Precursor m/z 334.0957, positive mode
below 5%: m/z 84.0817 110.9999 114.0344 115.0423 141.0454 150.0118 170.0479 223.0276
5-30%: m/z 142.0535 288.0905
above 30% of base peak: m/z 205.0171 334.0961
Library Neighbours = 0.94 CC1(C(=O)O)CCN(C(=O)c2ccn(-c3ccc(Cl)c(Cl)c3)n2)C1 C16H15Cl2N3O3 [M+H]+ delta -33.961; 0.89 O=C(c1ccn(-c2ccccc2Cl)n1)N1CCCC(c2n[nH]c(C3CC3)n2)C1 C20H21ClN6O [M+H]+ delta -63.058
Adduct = [M+H]+
Formula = C16H16ClN3O3
Groups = carboxylic acid, amide, benzene ring, pyrrolidine, pyrazole, aryl chloride
Smiles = CC1(C(=O)O)CCN(C(=O)c2ccn(-c3cccc(Cl)c3)n2)C1
Instrument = Bruker timsTOF Pro 2
Collision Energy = 20/40/60 eV combined
Ccs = 179.8
